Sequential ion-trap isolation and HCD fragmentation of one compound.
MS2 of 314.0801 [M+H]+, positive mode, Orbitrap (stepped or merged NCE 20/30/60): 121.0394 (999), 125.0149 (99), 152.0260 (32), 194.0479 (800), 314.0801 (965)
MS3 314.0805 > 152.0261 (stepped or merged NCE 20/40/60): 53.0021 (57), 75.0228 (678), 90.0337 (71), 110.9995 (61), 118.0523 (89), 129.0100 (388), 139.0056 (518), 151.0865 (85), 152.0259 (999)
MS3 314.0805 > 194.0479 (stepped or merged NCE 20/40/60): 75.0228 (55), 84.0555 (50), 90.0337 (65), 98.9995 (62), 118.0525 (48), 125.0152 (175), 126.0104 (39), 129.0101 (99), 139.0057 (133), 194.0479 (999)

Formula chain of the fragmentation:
C15H13ClN5O+ -(C6H4N2O)-> C9H9ClN3+
Q: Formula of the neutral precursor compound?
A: C15H12ClN5O
Q: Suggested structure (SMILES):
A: Cc1nc(C(=O)Nc2cccnc2)nn1-c1cccc(Cl)c1
